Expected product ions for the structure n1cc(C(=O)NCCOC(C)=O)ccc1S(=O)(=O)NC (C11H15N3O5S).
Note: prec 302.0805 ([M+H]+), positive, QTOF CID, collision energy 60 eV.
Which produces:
{135.056   222 C7H7N2O+, 122.024   553, 121.040   37 C6H5N2O+, 118.052   42, 108.068   79, 107.060   152 C6H7N2+, 94.029   360 C5H4NO+, 88.039   1000 C3H6NO2+, 80.050   311 C5H6N+, 78.034   83 C5H4N+, 76.018   46 C5H2N+, 66.034   71 C4H4N+}
